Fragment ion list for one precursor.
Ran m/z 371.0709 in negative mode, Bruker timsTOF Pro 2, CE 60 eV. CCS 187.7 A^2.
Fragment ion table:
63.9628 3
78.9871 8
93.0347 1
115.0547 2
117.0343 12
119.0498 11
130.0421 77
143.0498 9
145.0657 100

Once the [M-H]- adduct is accounted for, M = 371.0709 + 1.0073 = 372.0782 Da.
Accurate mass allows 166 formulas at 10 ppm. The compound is C18H16N2O5S (+0.5 ppm, 12 rings plus double bonds).
Top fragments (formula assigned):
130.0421 C9H6O-, loss of C9H9N2O4S
119.0498 C8H7O-, loss of C10H8N2O4S
117.0343 C8H5O-, loss of C10H10N2O4S
78.9871 CH3O2S-, loss of C17H12N2O3
Fragment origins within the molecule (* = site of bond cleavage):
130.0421 *Cc1c(*)oc2ccccc12
119.0498 *c1oc2ccccc2c1*
117.0343 *c1oc2ccccc2c1*
78.9871 *S(C)(=O)=O
Pretty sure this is CS(=O)(=O)Cc1c(C(=O)Nc2cccc(C(N)=O)c2)oc2ccccc12 - formula checks out as C18H16N2O5S.
